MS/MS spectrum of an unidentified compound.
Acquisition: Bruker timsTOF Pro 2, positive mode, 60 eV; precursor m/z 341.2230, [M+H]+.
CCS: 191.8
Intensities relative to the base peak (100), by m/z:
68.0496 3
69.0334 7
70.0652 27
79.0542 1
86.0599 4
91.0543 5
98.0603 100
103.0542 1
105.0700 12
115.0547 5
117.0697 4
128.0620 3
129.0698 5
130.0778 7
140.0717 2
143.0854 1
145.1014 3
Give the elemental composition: C21H28N2O2. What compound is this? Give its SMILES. N1(CCC(=O)N(C2CC2)C2CC(c3ccccc3C)C2)CCCC1=O.
